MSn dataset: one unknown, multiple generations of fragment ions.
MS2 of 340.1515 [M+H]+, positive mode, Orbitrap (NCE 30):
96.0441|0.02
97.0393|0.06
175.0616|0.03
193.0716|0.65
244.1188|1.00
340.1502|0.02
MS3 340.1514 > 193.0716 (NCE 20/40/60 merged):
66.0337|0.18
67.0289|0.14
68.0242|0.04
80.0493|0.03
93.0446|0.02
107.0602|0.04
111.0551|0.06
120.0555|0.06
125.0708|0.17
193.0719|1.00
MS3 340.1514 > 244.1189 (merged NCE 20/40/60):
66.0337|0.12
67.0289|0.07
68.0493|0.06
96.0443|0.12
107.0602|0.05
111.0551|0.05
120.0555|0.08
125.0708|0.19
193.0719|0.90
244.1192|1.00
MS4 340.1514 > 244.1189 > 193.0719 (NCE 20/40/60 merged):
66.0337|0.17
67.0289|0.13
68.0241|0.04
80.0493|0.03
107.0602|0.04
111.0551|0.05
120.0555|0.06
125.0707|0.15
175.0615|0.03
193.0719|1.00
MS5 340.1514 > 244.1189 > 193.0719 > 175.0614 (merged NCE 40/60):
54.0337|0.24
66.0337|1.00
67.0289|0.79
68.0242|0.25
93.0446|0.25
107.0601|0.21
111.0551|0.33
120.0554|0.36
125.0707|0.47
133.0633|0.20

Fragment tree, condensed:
C16H18N7O2+ -(C4H4N2O)-> C12H14N5O+
{"formula": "C16H17N7O2", "smiles": "Cc1cc(C)n2nc(C(=O)N3CCC(Oc4ncccn4)C3)nc2n1"}
